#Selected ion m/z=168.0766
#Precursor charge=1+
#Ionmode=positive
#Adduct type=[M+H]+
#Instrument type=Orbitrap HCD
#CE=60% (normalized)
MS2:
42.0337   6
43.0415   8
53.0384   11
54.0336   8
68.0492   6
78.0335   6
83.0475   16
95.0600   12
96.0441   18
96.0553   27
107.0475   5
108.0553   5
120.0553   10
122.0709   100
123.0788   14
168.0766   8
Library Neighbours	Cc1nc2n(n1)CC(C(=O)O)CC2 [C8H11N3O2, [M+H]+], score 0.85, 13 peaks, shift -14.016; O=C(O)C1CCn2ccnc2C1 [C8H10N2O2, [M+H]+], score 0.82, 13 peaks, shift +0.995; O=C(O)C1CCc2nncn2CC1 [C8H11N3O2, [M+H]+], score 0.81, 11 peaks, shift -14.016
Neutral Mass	167.0695
Candidate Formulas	C7H9N3O2 (-0.9 ppm)
Formula	C7H9N3O2
Groups	carboxylic acid
Smiles	O=C(O)C1CCCc2ncnn21
